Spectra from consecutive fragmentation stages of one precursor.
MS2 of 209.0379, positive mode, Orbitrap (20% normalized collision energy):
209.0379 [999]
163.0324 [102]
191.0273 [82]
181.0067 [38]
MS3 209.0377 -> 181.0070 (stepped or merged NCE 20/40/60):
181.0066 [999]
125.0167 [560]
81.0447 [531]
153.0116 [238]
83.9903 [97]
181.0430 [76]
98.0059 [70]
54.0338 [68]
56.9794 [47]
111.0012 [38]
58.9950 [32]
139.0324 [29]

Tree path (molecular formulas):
C9H9N2O2S+ -(C2H4)-> C7H5N2O2S+
Q: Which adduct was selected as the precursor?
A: [M+H]+
Q: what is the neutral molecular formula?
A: C9H8N2O2S
Q: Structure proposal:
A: O=C(O)c1c(C2CC2)nc2sccn12
